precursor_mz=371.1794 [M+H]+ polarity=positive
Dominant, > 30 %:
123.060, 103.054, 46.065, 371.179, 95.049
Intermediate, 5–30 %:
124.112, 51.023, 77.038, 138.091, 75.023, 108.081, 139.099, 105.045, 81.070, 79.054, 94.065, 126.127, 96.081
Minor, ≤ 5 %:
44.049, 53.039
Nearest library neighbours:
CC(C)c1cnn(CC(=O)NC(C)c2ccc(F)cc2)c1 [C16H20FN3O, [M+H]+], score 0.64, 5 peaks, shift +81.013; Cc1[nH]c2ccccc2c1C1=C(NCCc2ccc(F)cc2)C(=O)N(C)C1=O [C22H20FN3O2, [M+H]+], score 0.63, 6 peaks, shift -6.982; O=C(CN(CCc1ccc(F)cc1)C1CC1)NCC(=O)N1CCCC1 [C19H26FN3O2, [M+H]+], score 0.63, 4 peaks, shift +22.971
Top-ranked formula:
C18H27FN2O3S
Does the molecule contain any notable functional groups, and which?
tertiary amine; sulfonamide; benzene ring; morpholine; aryl fluoride
Which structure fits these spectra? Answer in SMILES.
c1(CCS(=O)(=O)N2CCOC3CC(N(C)C)CCC32)ccc(F)cc1
Instrument:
Orbitrap ID-X, MSn scans merged into one pseudo-MS2
CE:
NCE 20/40/45/60 merged
